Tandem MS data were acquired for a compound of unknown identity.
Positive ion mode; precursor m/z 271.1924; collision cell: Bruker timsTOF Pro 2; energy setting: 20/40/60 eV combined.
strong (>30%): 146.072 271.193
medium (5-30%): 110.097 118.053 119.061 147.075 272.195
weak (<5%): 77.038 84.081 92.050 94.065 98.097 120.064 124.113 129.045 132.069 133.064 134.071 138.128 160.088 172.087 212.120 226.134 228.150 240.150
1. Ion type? [M+H]+
2. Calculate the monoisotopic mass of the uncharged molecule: 270.1844
3. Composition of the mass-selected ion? C16H23N4+
4. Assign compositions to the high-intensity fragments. 146.072 C8H8N3+, 129.045 C8H5N2+, 119.061 C7H7N2+, 118.053 C7H6N2+, 110.097 C7H12N+
5. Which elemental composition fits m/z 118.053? C7H6N2+
6. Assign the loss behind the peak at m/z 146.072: C8H15N
7. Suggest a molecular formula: C16H22N4
8. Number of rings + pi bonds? 8
9. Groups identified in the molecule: tertiary amine, aniline nitrogen, benzene ring, piperidine, imidazole
10. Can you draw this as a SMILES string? CN1CCCC2CN(c3nc4ccccc4[nH]3)CCC21
